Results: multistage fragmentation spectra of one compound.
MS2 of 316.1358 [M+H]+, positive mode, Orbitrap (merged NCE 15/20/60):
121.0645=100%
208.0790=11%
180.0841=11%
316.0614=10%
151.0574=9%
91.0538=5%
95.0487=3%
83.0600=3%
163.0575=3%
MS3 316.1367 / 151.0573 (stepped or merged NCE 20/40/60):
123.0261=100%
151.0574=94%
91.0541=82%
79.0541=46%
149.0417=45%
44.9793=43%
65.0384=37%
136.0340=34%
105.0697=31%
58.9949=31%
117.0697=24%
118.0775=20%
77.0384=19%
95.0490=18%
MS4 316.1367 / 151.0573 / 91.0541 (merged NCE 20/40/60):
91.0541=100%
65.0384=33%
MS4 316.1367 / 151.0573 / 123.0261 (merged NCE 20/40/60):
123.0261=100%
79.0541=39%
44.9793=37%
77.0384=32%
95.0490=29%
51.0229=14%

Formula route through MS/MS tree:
C18H22NO2S+, minus C9H11NO2 gives C9H11S+, minus C2H4S gives C7H7+
C18H22NO2S+, minus C9H11NO2 gives C9H11S+, minus C2H4 gives C7H7S+
Question: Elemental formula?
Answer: C18H21NO2S
Question: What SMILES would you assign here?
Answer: c1cc(C)ccc1SC(C)C(=O)NCc1ccc(OC)cc1
